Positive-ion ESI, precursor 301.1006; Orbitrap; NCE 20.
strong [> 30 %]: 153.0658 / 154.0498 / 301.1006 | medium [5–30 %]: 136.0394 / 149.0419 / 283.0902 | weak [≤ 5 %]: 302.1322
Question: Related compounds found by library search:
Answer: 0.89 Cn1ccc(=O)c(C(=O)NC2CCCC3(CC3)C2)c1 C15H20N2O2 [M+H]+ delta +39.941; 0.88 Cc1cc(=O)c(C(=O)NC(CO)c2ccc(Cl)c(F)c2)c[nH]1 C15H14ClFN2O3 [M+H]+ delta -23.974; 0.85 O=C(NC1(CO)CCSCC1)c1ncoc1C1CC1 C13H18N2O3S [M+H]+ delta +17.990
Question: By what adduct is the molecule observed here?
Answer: [M+H-H2O]+
Question: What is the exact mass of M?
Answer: 318.1038
Question: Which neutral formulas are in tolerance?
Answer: C16H18N2O3S (+0.2 ppm), C10H19N6O2PS (+3.5 ppm), C11H13F3N6O2 (-4.1 ppm); 34 CHNOPSFCl formulas within 5 ppm
Question: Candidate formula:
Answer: C16H18N2O3S
Question: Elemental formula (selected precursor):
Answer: C16H17N2O2S+
Question: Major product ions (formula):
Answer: 283.0902 C16H15N2OS+, 153.0658 C7H9N2O2+, 149.0419 C9H9S+, 136.0394 C7H6NO2+
Question: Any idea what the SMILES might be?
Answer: O=c1c(C(=O)NCC2(O)CCCc3sccc32)cccn1C
